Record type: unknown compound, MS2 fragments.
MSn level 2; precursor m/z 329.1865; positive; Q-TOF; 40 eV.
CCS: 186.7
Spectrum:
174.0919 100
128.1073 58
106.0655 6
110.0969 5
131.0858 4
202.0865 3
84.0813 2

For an [M+H]+ ion, the uncharged species has mass 329.1865 - 1.0073 = 328.1792 Da.
Elemental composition C19H24N2O3 (+1.6 ppm, RDBE 9), picked from 37 formulas within 10 ppm.
With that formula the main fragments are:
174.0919 C11H12NO+, loss of C8H13NO2
131.0858 C10H11+, loss of C9H14N2O3
128.1073 C7H14NO+, loss of C12H11NO2
110.0969 C7H12N+, loss of C12H13NO3
106.0655 C7H8N+, loss of C12H17NO3
Substructures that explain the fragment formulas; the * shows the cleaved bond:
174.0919 *Cc1ccc(N2CCCC2=O)cc1
128.1073 *N1CCOC2CCCC21
The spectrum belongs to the C19H24N2O3 compound O=C1CCCN1c1ccc(CC(=O)N2CCOC3CCCC32)cc1.
